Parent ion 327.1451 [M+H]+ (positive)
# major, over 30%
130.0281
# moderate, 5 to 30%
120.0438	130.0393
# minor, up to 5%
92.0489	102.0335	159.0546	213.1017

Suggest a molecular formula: C17H18N4O3
Ion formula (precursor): C17H19N4O3+
Fragment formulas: 130.0281 C8H4NO+; 120.0438 C7H6NO+
What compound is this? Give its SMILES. Cc1noc(COC2CCCN(C(=O)c3ccc(C#N)cc3)C2)n1
What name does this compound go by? 4-{3-[(3-METHYL-1,2,4-OXADIAZOL-5-YL)METHOXY]PIPERIDINE-1-CARBONYL}BENZONITRILE
MS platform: Orbitrap ID-X
Energy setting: NCE 60%
